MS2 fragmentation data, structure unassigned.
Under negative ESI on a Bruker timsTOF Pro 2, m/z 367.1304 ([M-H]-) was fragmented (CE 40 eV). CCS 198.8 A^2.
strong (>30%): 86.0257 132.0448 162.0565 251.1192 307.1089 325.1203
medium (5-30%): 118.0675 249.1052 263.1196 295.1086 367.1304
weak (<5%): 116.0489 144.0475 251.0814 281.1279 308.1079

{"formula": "C20H20N2O5", "groups": "ester; amide; carbamate; benzene ring", "smiles": "C(COC(C)=O)c1cccc(NC(=O)c2cccc(N3CCOC3=O)c2)c1"}
